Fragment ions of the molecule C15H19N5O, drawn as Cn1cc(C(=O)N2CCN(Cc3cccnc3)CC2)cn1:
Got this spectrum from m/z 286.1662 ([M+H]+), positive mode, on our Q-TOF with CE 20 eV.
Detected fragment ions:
**major (30-100%)** 109.0400 [C5H5N2O+],94.0655 [C6H8N+]
**moderate (5-30%)** 286.1666 [C15H20N5O+],193.1087 [C9H13N4O+]
**minor (0-5%)** 243.1241 [C13H15N4O+]
Ion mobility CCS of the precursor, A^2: 172.7
